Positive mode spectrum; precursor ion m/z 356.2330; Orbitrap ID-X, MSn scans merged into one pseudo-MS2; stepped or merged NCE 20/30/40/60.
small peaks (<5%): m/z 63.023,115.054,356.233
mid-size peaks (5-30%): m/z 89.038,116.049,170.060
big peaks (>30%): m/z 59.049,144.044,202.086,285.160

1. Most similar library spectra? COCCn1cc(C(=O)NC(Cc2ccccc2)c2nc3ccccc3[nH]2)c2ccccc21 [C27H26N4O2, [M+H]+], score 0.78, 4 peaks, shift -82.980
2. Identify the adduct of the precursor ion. [M+H]+
3. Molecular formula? C21H29N3O2
4. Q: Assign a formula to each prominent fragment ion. 285.160 C17H21N2O2+; 202.086 C12H12NO2+; 170.060 C11H8NO+; 144.044 C9H6NO+; 116.049 C8H6N+; 115.054 C9H7+; 59.049 C3H7O+
5. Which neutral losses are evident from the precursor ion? C4H9N (pyrrolidine) to 285.160
6. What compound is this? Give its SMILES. COCCn1cc(C(=O)N2CCCC2CN2CCCC2)c2ccccc21
